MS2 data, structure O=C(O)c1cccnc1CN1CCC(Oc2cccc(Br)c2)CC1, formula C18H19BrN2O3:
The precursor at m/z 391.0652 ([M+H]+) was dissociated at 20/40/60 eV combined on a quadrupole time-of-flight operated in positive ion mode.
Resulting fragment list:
# dominant, > 30 %
391.066
# intermediate, 5–30 %
84.081; 93.058; 96.081; 108.045; 121.076; 136.040; 165.066; 175.123; 219.114; 268.034
